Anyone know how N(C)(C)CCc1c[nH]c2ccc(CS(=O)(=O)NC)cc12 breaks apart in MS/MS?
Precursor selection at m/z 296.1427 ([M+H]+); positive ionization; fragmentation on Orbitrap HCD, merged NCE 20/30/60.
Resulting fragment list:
abundant (>30%): m/z 58.0650 [C3H8N+]
less abundant (5-30%): m/z 296.1433 [C14H22N3O2S+], 251.0853 [C12H15N2O2S+], 201.1389 [C13H17N2+], 157.0887 [C11H11N+], 156.0809 [C11H10N+]
low abundance (<5%): m/z 158.0964 [C11H12N+]
